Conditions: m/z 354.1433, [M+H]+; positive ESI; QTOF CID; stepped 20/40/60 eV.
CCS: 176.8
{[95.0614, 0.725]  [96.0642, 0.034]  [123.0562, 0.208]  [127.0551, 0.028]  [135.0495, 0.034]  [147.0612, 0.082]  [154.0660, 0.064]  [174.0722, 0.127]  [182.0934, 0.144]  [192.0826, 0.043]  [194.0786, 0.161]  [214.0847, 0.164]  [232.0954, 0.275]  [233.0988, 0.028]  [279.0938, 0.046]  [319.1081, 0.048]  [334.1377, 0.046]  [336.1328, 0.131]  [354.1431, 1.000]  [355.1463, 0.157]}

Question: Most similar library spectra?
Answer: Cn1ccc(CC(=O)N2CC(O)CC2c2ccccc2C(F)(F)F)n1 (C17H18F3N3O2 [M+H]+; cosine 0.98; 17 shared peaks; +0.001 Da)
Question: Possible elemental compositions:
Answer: C12H24FN5O2S2 (+1.4 ppm), C17H18F3N3O2 (+2.6 ppm), C19H25ClFNS (-5.7 ppm); 66 CHNOPSFCl formulas within 10 ppm
Question: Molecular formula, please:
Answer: C17H18F3N3O2
Question: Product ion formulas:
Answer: 232.0954 C11H13F3NO+; 214.0847 C11H11F3N+; 182.0934 C8H12N3O2+
Question: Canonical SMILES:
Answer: Cc1cc(CC(=O)N2CC(O)CC2c2ccccc2C(F)(F)F)n[nH]1
